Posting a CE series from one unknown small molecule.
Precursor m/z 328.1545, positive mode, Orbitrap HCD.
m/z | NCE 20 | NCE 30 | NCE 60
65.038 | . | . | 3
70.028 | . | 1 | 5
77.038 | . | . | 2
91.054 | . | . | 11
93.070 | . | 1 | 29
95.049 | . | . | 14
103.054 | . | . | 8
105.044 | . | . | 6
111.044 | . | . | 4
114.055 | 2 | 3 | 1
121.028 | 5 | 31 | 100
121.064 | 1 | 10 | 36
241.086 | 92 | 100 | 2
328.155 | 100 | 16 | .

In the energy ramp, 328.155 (C19H22NO4+) starts as the base peak and 121.028 (C7H5O2+) ends as it.
1. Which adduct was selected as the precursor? [M+H]+
2. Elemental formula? C19H21NO4
3. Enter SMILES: O=C(c1ccc(OCCOc2ccccc2)cc1)N1CCOCC1
